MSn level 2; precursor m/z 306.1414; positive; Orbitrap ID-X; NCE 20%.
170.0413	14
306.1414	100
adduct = [M+H]+
neutral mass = 305.1340
formula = C16H17F2N3O
fragments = 170.0413 C8H6F2NO+
smiles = CN(C(=O)c1c2c(nn1C)CCCC2)c1cc(F)ccc1F
